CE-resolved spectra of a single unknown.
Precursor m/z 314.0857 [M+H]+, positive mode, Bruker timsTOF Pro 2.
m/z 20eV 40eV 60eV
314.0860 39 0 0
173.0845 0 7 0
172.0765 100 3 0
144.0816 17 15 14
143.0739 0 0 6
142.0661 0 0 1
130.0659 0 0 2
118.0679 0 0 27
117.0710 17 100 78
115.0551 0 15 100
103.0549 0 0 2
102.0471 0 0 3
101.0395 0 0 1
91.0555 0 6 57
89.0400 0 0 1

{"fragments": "172.0765 C11H10NO+, 144.0816 C10H10N+, 91.0555 C7H7+", "formula": "C17H15NO3S", "name": "4-[(benzenesulfonyl)methyl]-2-(4-methylphenyl)-1,3-oxazole", "smiles": "c1ccccc1S(=O)(=O)Cc1coc(-c2ccc(C)cc2)n1"}
